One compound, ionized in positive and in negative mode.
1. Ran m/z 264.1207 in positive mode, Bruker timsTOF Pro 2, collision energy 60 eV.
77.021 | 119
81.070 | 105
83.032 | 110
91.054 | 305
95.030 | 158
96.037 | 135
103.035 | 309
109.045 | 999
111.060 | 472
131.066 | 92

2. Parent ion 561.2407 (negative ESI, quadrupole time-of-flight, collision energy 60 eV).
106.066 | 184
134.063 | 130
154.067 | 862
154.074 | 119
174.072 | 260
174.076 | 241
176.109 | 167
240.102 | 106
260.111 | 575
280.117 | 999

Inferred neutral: 281.1240 from 264.1207 as [M+H-H2O]+, 281.1240 from 561.2407 as [2M-H]-
Question: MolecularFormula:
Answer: C12H18F3NO3
Question: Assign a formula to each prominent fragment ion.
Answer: from the [2M-H]- precursor, 280.117 C12H17F3NO3-, 106.066 C7H8N-
Question: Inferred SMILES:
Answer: CC(CNC(=O)C1CCCCC1C(F)(F)F)C(=O)O
